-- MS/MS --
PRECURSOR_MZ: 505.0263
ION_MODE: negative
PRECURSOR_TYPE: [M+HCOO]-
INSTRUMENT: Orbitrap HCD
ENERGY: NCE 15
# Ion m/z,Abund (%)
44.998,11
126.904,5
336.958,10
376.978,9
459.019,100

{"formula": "C20H17IN2O3", "fragments": "459.019 C20H16IN2O3-; 376.978 C15H10IN2O2-", "smiles": "COc1ccc(N2C(=O)c3cc(I)ccc3NC2c2ccc(C)o2)cc1"}
